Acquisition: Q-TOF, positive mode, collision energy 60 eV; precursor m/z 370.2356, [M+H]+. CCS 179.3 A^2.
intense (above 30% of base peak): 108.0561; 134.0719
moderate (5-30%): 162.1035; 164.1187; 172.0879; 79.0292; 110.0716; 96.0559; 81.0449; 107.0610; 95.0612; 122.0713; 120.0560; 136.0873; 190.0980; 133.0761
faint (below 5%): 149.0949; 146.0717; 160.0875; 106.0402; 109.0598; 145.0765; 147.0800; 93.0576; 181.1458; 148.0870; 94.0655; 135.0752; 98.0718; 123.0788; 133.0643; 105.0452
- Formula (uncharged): C19H27N7O
- Elucidated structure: Cn1nccc1N1CCCC(NC(=O)C2CCN(c3cnccn3)CC2)C1
- Best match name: N-[1-(1-methyl-1H-pyrazol-5-yl)piperidin-3-yl]-1-(pyrazin-2-yl)piperidine-4-carboxamide
